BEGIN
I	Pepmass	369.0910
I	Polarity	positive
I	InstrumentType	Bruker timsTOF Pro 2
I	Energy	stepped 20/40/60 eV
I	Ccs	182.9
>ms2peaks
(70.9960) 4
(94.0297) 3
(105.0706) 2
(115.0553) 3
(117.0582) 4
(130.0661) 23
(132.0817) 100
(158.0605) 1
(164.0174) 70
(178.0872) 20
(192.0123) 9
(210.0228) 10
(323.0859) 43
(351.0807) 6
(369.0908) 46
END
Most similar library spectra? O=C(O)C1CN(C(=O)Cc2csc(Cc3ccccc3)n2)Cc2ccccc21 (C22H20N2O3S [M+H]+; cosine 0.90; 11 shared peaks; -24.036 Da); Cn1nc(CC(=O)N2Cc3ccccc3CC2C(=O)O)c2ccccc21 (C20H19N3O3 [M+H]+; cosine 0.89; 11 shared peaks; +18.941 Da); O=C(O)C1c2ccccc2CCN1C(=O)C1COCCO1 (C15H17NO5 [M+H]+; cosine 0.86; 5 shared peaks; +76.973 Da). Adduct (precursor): [M+H]+. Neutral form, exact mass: 368.0831. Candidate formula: C19H16N2O4S. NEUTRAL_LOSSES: CH2O2 (formic acid (or H2O + CO)) to 323.0859. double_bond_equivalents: 13. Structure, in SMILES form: c1occc1-c1nc(CC(=O)N2Cc3ccccc3CC2C(=O)O)cs1.
